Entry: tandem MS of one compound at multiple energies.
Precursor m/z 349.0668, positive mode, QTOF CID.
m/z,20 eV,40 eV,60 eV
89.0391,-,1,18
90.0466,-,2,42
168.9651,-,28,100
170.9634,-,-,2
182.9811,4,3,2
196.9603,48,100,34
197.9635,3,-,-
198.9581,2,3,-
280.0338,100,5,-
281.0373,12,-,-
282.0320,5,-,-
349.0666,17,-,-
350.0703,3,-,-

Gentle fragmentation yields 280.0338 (C13H15BrNO+) as the main ion, while stronger fragmentation makes 168.9651 (C7H6Br+) the main ion.
Q: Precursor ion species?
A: [M+H]+
Q: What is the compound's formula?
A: C15H17BrN4O
Q: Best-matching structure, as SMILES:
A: Cc1cc(Br)cc(C(=O)N2CCC(n3ccnn3)CC2)c1
